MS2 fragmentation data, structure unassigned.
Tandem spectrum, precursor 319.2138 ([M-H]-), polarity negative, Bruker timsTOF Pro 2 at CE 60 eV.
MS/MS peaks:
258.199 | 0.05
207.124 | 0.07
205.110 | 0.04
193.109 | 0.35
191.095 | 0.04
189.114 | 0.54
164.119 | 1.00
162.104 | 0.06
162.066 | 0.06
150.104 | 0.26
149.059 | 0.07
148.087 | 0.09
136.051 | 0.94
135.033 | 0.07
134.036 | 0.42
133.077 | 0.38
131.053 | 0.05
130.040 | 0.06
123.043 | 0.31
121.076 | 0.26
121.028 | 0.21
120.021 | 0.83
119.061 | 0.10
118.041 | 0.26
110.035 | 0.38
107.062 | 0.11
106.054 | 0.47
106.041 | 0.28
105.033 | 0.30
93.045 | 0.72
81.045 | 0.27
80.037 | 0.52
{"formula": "C17H28N4O2", "smiles": "CC1CCC(O)(CN2CCCCC2c2[nH]ncc2C(N)=O)CC1"}
